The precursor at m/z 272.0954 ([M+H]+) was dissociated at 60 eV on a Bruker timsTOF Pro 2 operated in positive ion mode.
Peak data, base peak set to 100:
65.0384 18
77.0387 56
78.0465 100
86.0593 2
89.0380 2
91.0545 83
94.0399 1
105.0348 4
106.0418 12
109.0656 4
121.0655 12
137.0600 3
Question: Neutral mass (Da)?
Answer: 271.0878
Question: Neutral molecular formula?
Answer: C12H17NO4S
Question: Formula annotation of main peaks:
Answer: 121.0655 C8H9O+, 109.0656 C7H9O+, 106.0418 C7H6O+, 105.0348 C7H5O+, 91.0545 C7H7+, 78.0465 C6H6+, 77.0387 C6H5+
Question: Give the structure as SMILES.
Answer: COc1cc(C)ccc1S(=O)(=O)N1CCOCC1
